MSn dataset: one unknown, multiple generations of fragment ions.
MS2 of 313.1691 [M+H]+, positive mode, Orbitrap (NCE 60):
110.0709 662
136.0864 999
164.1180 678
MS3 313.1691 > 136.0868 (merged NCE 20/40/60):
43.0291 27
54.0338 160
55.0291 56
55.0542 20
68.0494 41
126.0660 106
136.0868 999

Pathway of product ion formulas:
C14H25N4O2S+ -(C7H15NO2S)-> C7H10N3+
formula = C14H24N4O2S
smiles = CC(C)CS(=O)(=O)N1CCCC(c2nnc3n2CCC3)C1
name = 1-(2-methylpropanesulfonyl)-3-{5H,6H,7H-pyrrolo[2,1-c][1,2,4]triazol-3-yl}piperidine
